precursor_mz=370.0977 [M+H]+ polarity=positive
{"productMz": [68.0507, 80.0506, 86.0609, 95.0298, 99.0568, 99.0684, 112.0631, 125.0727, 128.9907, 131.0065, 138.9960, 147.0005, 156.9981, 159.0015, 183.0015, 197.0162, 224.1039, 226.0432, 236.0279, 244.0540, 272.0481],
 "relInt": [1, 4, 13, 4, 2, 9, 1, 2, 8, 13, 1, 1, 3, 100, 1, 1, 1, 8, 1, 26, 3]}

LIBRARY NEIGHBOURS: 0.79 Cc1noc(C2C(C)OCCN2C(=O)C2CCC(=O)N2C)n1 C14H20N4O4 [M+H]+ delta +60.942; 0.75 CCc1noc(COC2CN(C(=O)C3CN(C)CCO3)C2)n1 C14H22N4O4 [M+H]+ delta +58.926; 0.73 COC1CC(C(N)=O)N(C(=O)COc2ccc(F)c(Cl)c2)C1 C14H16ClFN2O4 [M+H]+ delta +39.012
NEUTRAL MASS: 369.0892
FORMULA: C16H17ClFN3O4
PRECURSOR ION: C16H18ClFN3O4+
FRAGMENTS: 244.0540 C11H12ClFNO2+, 159.0015 C7H5ClFO+, 131.0065 C6H5ClF+
SMILES: CCc1nnc(C2CC(O)CN2C(=O)COc2ccc(F)c(Cl)c2)o1
INSTRUMENT: Bruker timsTOF Pro 2
COLLISION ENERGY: 40 eV
CCS: 252.7
